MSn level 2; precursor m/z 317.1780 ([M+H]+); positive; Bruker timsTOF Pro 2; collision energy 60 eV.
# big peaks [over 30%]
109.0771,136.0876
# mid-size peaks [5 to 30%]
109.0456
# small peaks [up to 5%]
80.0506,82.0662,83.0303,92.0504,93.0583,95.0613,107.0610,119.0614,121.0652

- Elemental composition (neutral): C17H21FN4O
- Annotation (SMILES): CCN(Cc1cccc(F)c1)C(=O)C1NCCc2c1cnn2C
- Exam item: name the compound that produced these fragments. N-ethyl-N-[(3-fluorophenyl)methyl]-1-methyl-1H,4H,5H,6H,7H-pyrazolo[4,3-c]pyridine-4-carboxamide
